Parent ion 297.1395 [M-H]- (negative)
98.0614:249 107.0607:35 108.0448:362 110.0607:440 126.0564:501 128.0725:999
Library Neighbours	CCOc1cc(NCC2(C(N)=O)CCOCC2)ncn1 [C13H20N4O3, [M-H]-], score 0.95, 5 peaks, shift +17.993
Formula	C13H22N4O2S
Rdbe	5
Groups	amide
Smiles	CC(C)(C)c1nsc(NCC2(C(N)=O)CCOCC2)n1
Name	4-{[(3-tert-butyl-1,2,4-thiadiazol-5-yl)amino]methyl}oxane-4-carboxamide
Instrument	Bruker timsTOF Pro 2
Collision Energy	60 eV
Ccs	175.1
